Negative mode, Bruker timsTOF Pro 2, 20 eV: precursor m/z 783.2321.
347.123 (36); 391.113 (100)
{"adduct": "[2M-H]-", "formula": "C19H21FN2O4S"}
